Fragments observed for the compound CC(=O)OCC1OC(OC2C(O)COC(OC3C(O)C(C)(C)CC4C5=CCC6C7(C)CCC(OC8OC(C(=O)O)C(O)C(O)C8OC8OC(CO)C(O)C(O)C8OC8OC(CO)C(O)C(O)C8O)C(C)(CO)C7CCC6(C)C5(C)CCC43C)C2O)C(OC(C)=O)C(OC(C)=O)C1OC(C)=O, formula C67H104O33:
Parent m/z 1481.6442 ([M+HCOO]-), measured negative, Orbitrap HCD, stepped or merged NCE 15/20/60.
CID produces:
above 30% of base peak | 71.013	85.029 [C4H5O2-]	99.008 [C4H3O3-]	101.024 [C4H5O3-]	113.024
